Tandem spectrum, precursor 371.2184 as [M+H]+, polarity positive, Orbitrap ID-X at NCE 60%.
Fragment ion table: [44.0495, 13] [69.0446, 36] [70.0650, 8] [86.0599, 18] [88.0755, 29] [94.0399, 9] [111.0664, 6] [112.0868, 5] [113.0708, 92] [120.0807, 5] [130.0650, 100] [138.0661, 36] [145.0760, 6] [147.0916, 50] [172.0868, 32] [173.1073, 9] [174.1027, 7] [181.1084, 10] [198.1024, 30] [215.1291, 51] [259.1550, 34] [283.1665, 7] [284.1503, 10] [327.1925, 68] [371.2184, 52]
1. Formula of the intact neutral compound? C19H26N6O2
2. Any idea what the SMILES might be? Cc1ccc(C)c(Nc2nc(N3CCOCC3)nc(N3CCOCC3)n2)c1
